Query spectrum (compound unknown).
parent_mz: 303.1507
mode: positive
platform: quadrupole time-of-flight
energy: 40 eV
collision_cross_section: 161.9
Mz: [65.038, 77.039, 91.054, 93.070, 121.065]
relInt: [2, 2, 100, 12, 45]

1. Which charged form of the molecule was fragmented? [M+H]+
2. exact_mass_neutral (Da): 302.1431
3. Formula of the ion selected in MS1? C17H20FN2O2+
4. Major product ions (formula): 121.065 C8H9O+, 93.070 C7H9+, 91.054 C7H7+
5. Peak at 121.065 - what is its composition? C8H9O+
6. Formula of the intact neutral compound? C17H19FN2O2
7. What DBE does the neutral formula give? 9
8. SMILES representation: COc1ccccc1CNC(=O)NCCc1ccc(F)cc1
9. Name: 1-[2-(4-fluorophenyl)ethyl]-3-[(2-methoxyphenyl)methyl]urea
